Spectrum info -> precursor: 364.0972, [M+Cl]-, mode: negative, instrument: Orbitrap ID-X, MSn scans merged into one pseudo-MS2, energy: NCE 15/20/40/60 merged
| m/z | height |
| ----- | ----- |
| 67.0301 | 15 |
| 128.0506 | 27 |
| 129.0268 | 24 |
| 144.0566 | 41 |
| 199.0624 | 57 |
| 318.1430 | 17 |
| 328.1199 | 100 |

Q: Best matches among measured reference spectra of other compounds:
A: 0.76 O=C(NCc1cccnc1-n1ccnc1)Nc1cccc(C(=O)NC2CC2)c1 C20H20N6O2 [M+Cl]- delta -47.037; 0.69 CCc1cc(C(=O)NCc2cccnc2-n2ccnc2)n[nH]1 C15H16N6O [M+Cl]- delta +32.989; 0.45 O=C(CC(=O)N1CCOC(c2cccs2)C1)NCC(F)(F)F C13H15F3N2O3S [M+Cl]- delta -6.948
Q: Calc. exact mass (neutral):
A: 329.1277
Q: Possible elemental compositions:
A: C19H15N5O (+0.4 ppm), C18H19NO5 (+4.5 ppm), C17H20N3O2P (-4.6 ppm); 22 CHNOPSFCl formulas within 5 ppm
Q: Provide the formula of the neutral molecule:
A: C19H15N5O
Q: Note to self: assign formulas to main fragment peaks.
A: 328.1199 C19H14N5O-; 199.0624 C10H7N4O-; 144.0566 C8H6N3-; 128.0506 C9H6N-; 67.0301 C3H3N2-
Q: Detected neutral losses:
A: ClH (hydrogen chloride) to 328.1199
Q: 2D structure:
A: O=C(NCc1ccnc(-n2ccnc2)c1)c1cncc2ccccc12
